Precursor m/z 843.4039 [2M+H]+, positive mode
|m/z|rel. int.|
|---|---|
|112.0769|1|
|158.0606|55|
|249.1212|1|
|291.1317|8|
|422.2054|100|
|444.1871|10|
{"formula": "C22H26F3N3O2", "precursor_ion": "C44H53F6N6O4+", "fragments": "422.2054 C22H27F3N3O2+, 291.1317 C13H18F3N2O2+", "groups": "amide, benzene ring, indole, piperidine, trifluoromethyl", "smiles": "Cn1ccc2cc(C(=O)N3CCC(C4CCCN(C(=O)C(F)(F)F)C4)CC3)ccc21", "name": "2,2,2-trifluoro-1-[1'-(1-methyl-1H-indole-5-carbonyl)-[3,4'-bipiperidin]-1-yl]ethan-1-one", "instrument": "Bruker timsTOF Pro 2", "collision_energy": "60 eV", "ccs": "283.0"}
